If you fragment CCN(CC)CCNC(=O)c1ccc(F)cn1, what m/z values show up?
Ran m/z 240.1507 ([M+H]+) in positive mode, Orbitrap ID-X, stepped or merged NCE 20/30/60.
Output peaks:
45.0334 94
74.0964 48 C4H12N+
100.1121 25 C6H14N+
114.0349 315
123.0353 387 C6H4FN2+
142.0300 231
167.0618 999 C8H8FN2O+
240.1513 222 C12H19FN3O+
